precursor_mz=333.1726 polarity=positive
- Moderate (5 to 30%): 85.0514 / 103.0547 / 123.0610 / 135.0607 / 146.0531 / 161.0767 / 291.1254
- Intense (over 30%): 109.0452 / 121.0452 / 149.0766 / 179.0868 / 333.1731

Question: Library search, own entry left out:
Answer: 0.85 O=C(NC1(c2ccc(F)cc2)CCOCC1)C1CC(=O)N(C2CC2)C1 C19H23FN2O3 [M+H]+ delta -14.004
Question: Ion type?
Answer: [M+H]+
Question: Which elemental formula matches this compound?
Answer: C17H21FN4O2
Question: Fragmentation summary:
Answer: 291.1254 C14H16FN4O2+; 179.0868 C11H12FO+; 149.0766 C10H10F+; 135.0607 C9H8F+; 123.0610 C8H8F+; 121.0452 C8H6F+; 109.0452 C7H6F+; 85.0514 C2H5N4+
Question: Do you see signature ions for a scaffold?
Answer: 109.0452 = fluorobenzyl
Question: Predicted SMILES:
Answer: CC(C)n1ncnc1NC(=O)C1(c2ccc(F)cc2)CCOCC1
Question: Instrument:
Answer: Bruker timsTOF Pro 2
Question: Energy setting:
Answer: stepped 20/40/60 eV
Question: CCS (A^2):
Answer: 175.7
